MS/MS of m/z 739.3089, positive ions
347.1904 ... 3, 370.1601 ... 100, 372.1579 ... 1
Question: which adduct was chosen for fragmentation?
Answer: [2M+H]+
Question: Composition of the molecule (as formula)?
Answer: C20H23N3O2S
Question: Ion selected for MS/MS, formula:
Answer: C40H47N6O4S2+
Question: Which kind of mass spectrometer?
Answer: Bruker timsTOF Pro 2
Question: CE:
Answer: 20 eV
Question: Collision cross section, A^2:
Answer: 249.4
